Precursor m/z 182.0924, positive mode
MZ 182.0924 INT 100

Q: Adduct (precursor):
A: [M+H]+
Q: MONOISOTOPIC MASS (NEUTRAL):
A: 181.0851
Q: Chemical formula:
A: C8H11N3O2
Q: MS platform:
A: Orbitrap ID-X
Q: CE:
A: NCE 20%
